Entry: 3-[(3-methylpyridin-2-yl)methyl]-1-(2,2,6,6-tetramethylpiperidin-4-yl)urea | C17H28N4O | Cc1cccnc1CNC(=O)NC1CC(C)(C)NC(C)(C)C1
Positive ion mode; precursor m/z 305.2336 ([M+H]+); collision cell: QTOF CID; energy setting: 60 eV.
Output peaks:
106.0659 999 C7H8N+
79.0551 167 C6H7+
77.0397 127 C6H5+
81.0707 49 C6H9+
110.0606 41 C6H8NO+
92.0504 39 C6H6N+
82.0662 33 C5H8N+
84.0457 29 C4H6NO+
123.0928 20 C7H11N2+
